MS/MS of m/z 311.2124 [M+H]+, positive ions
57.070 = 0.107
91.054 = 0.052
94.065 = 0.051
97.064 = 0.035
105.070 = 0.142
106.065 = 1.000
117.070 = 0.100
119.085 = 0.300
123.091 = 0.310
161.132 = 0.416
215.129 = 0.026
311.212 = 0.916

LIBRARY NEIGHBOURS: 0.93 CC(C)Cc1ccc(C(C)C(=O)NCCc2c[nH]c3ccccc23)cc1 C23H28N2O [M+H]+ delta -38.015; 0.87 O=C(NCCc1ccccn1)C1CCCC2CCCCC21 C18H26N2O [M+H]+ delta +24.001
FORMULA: C20H26N2O
PRECURSOR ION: C20H27N2O+
FRAGMENTS: 161.132 C12H17+; 123.091 C7H11N2+; 119.085 C9H11+; 117.070 C9H9+; 106.065 C7H8N+; 105.070 C8H9+; 91.054 C7H7+; 57.070 C4H9+
SMILES: CC(C)Cc1ccc(C(C)C(=O)NCCc2ccccn2)cc1
NAME: 2-[4-(2-methylpropyl)phenyl]-N-[2-(pyridin-2-yl)ethyl]propanamide
INSTRUMENT: Orbitrap ID-X
COLLISION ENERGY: NCE 20/30/60 merged
